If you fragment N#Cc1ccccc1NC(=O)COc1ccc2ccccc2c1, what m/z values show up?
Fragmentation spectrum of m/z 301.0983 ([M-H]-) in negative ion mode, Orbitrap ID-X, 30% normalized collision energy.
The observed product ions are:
strong (>30%): 143.049
medium (5-30%): 118.029 243.091 301.097
weak (<5%): 117.045
